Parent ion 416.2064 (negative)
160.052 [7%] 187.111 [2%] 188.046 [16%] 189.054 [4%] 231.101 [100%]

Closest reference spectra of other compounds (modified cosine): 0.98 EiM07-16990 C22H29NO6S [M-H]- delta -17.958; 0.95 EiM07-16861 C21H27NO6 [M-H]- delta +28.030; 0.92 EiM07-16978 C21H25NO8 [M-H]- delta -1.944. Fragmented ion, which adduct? [M-H]-. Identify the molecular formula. C23H31NO6. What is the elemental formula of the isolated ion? C23H30NO6-. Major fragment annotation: 231.101 C14H15O3-, 189.054 C11H9O3-, 188.046 C11H8O3-, 160.052 C10H8O2-. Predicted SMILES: CCCCc1cc(=O)oc2c(C)c(OC(C)C(=O)NC(CC(C)C)C(=O)O)ccc12. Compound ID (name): EiM07-16987. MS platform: Orbitrap ID-X. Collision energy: NCE 60.
